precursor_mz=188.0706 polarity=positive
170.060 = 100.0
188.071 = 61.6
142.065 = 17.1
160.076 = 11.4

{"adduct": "[M+H]+", "candidate_formulas": "C11H9NO2 (0.0 ppm), C6H10ClN5 (+4.5 ppm), C6H12F3NS (-5.0 ppm)", "formula": "C11H9NO2", "groups": "carboxylic acid; benzene ring; pyridine", "name": "Quinolin-8-yl-acetic acid", "smiles": "O=C(O)Cc1cccc2cccnc12", "instrument": "Orbitrap ID-X", "collision_energy": "15% (normalized)"}
